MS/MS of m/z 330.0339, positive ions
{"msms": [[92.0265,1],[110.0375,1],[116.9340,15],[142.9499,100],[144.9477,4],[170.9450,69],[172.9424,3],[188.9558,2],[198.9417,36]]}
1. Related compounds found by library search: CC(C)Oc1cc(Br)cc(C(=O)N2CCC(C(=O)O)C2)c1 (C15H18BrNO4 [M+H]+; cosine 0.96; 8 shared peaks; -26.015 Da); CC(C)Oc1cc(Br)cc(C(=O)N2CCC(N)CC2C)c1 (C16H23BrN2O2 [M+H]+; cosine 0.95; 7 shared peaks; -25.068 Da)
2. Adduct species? [M+H]+
3. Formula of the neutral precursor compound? C13H16BrNO4
4. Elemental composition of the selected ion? C13H17BrNO4+
5. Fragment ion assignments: 198.9417 C7H4BrO2+, 170.9450 C6H4BrO+, 142.9499 C5H4Br+
6. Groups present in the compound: carboxylic acid; amide; benzene ring; aryl bromide
7. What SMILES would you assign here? CC(C)Oc1cc(Br)cc(C(=O)NCCC(=O)O)c1
8. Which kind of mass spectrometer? Bruker timsTOF Pro 2
9. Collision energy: 60 eV
10. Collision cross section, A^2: 173.9
